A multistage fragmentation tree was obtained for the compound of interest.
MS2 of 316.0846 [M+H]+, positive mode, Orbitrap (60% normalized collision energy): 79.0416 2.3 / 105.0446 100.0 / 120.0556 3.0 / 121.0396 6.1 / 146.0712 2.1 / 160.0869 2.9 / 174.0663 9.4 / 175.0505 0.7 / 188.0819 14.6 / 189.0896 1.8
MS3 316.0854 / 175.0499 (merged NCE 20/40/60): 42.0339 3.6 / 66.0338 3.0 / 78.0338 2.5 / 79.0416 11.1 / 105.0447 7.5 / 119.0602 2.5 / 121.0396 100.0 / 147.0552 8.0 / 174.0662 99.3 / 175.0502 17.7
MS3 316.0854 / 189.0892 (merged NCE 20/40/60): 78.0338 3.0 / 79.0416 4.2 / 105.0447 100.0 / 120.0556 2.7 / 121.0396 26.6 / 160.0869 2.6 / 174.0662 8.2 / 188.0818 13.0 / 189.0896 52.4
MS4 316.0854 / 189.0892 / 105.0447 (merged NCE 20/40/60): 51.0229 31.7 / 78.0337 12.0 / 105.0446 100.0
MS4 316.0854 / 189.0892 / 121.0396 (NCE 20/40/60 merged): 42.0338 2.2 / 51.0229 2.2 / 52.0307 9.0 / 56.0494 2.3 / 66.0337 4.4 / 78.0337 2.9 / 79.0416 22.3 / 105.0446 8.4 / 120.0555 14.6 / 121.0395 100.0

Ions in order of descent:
C16H15ClN3O2+, minus C7H8ClN gives C9H7N2O2+
C16H15ClN3O2+, minus C6H4ClO gives C10H11N3O+
{"formula": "C16H14ClN3O2", "smiles": "CC(C)(Oc1ccc(Cl)cc1)c1nc(-c2ccncc2)no1"}
